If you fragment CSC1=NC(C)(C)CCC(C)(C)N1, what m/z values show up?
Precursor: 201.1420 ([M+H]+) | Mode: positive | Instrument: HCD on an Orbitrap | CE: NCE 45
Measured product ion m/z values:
[41.0385] 46 C3H5+
[43.0290] 216 CH3N2+
[55.0541] 148 C4H7+
[69.0696] 667 C5H9+
[74.0056] 216 C2H4NS+
[91.0322] 1000 C2H7N2S+
[111.1167] 73 C8H15+
